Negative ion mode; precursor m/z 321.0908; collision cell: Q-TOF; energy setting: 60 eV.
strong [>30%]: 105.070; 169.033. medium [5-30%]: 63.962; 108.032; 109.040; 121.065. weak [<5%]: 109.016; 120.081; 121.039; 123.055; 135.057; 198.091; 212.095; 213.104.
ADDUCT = [M-H]-
FORMULA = C15H18N2O4S
SMILES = Cc1ccc(S(=O)(=O)Nc2ccc(=O)n(CCO)c2)cc1C
NAME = N-[1-(2-hydroxyethyl)-6-oxo-1,6-dihydropyridin-3-yl]-3,4-dimethylbenzene-1-sulfonamide
